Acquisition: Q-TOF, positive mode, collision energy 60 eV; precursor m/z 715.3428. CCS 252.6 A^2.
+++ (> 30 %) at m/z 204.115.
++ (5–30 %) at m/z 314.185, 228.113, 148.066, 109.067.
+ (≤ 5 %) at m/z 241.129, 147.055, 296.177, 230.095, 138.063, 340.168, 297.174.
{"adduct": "[2M+H]+", "formula": "C19H23N3O4", "smiles": "CCN(Cc1nc2ccccc2c(=O)[nH]1)C(=O)C(C(=O)O)C1CCCC1"}
